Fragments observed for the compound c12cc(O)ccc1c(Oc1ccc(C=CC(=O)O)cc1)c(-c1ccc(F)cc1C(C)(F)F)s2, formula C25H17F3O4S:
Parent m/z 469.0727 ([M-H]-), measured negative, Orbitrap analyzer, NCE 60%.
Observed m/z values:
119.050/0.16,
150.985/0.26,
250.043/0.08,
265.012/0.14,
267.027/0.06,
282.014/0.14,
283.022/1.00,
285.018/0.12
